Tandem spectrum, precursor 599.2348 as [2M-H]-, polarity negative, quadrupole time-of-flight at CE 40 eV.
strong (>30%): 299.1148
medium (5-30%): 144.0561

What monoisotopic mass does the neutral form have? 300.1222
Give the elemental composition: C15H16N4O3
Looking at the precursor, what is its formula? C30H31N8O6-
Which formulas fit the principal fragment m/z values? 299.1148 C15H15N4O3-, 144.0561 C8H6N3-
In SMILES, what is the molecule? O=C(O)C1CCN(C(=O)c2ncn(-c3ccccc3)n2)CC1
